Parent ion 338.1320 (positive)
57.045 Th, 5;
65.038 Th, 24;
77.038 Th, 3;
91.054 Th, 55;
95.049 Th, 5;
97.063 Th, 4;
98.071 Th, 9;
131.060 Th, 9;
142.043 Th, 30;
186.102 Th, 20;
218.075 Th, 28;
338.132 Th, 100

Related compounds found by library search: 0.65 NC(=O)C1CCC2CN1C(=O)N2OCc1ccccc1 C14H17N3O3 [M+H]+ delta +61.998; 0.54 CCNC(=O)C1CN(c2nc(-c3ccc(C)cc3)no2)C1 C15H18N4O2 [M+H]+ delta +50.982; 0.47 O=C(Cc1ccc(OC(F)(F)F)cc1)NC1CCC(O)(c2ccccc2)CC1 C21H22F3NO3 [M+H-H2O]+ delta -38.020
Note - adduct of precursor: [M+H]+
Which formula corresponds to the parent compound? C19H19N3OS
Propose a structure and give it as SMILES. Cn1c(CCc2ccccc2)nnc1SCC(=O)c1ccccc1
Instrument: Orbitrap ID-X, MSn scans merged into one pseudo-MS2
Which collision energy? NCE 20/40/60 merged
